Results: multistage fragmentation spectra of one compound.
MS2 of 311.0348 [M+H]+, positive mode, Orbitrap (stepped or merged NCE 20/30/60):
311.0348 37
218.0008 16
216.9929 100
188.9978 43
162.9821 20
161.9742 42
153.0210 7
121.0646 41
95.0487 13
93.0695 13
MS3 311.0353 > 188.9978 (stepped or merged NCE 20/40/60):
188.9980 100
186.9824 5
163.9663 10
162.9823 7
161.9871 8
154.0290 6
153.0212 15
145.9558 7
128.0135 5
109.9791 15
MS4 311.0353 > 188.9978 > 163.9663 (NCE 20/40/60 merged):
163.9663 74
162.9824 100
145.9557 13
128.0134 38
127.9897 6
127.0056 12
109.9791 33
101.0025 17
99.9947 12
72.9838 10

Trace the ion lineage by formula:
C14H13Cl2N2O2+ -(C7H6O2)-> C7H7Cl2N2+
Question: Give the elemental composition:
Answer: C14H12Cl2N2O2
Question: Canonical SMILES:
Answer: CC(Oc1ccccc1)C(=O)Nc1ncc(Cl)cc1Cl
